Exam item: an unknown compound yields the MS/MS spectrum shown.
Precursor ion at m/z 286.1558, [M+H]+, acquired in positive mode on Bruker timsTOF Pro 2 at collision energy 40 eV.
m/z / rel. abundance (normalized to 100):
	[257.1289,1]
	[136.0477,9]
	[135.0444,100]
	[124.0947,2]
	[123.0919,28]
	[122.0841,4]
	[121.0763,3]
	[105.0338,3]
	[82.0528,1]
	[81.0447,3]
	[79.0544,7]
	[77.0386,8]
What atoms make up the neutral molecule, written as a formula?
C16H19N3O2
Top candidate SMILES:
c1cc(CNCC2CCCn3ccnc32)c2c(c1)OCO2
